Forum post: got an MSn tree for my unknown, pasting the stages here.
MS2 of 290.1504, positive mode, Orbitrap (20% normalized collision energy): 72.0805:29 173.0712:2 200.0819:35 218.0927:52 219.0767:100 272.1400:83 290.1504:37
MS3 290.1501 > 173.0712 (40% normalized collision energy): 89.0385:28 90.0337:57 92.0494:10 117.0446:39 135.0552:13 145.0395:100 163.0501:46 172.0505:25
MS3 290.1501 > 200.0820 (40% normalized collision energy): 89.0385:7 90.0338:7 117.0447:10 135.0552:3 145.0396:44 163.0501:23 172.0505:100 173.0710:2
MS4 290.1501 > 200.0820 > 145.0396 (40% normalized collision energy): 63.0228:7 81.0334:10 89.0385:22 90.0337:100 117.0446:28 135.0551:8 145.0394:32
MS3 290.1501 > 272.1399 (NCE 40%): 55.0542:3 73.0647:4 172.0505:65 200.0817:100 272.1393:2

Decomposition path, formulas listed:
C15H20N3O3+ -(C5H11NO2)-> C10H9N2O+
C15H20N3O3+ -(C4H10O2)-> C11H10N3O+ -(C3H5N)-> C8H5N2O+
C15H20N3O3+ -(H2O)-> C15H18N3O2+
Q: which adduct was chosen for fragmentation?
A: [M+H]+
Q: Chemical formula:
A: C15H19N3O3
Q: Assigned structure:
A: CCn1nc(C(=O)NC(C)(C)CO)c(=O)c2ccccc21
